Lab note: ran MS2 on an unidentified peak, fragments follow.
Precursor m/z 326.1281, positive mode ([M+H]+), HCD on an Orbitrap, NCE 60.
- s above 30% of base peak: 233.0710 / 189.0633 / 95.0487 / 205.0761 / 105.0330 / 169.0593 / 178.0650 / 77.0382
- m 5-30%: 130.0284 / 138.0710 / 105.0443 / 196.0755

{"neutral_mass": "325.1215", "precursor_ion": "C21H16N3O+", "fragments": "233.0710 C15H9N2O+, 205.0761 C14H9N2+, 105.0330 C7H5O+", "diagnostic_ions": "105.0330 = benzoyl; 77.0382 = phenyl", "formula": "C21H15N3O", "rdbe": "16", "groups": "amide; nitrile; benzene ring", "smiles": "N#Cc1ccc(C=Nc2ccccc2C(=O)Nc2ccccc2)cc1"}
